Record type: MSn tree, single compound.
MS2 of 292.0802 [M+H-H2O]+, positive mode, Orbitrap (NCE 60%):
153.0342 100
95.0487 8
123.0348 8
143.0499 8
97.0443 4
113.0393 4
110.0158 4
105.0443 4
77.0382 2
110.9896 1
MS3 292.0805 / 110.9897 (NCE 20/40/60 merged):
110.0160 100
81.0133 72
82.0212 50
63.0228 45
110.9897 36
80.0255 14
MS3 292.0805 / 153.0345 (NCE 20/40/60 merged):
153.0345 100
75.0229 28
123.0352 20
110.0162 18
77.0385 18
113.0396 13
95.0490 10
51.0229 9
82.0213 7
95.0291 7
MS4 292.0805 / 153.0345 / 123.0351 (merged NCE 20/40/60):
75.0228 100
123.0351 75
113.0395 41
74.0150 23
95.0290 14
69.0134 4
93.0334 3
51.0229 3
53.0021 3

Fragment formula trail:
C15H15FNO2S+, minus C10H12FNO gives C5H3OS+
C15H15FNO2S+, minus C7H9NS gives C8H6FO2+
- Formula: C15H16FNO3S
- Compound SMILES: COc1ccc(C(=O)NCC(C)(O)c2cccs2)cc1F
